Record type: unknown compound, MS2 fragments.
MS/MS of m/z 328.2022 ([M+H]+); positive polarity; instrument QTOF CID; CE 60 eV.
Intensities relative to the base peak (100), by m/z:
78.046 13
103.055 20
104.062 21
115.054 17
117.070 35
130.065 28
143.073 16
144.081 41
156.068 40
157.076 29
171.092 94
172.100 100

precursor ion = C19H26N3O2+
fragments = 172.100 C11H12N2+, 171.092 C11H11N2+, 156.068 C10H8N2+, 144.081 C10H10N+, 117.070 C9H9+
formula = C19H25N3O2
groups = tertiary amine; benzene ring; morpholine; imidazole
smiles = Cc1cc(-n2ccnc2)ccc1CN1CCOC(C2CCCO2)C1
